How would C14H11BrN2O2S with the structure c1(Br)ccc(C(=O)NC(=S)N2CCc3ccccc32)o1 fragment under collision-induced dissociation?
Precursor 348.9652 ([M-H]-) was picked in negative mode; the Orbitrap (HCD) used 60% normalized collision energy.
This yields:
> 57.9750,723
> 78.9180,1000
> 116.0496,954
> 118.0652,513
